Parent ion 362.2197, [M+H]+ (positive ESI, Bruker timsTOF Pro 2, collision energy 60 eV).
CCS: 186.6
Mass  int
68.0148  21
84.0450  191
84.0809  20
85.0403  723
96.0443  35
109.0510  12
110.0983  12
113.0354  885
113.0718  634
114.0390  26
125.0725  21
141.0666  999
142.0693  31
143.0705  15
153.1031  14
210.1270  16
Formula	C18H27N5O3
Smiles	CN(C)Cc1cc(OC2CCN(CCCN3C(=O)CNC3=O)C2)ccn1
